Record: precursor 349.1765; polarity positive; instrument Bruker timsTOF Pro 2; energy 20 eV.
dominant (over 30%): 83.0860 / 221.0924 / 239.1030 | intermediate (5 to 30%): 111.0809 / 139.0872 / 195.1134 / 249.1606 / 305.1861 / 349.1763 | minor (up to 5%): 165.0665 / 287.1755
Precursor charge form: [M+H]+. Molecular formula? C18H24N2O5. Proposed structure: COc1ccc(NC(=O)C(C)C(=O)O)cc1NC(=O)C1CCCCC1.
